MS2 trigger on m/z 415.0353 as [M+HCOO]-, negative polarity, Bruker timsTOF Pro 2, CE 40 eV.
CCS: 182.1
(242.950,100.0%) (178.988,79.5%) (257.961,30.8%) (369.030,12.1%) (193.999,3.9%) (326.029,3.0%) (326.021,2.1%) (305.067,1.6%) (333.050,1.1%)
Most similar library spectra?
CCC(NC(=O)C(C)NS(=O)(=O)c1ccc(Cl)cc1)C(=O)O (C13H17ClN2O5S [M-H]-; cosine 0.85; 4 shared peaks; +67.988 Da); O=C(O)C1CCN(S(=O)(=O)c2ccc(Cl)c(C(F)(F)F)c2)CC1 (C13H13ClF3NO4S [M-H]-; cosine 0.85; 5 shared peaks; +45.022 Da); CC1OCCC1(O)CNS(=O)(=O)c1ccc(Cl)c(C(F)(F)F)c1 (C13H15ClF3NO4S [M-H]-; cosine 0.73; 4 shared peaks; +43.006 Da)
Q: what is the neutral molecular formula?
C13H14ClF3N2O3S
Proposed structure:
NC(=O)C1CCN(S(=O)(=O)c2ccc(Cl)c(C(F)(F)F)c2)CC1
Which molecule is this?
1-[4-chloro-3-(trifluoromethyl)benzenesulfonyl]piperidine-4-carboxamide
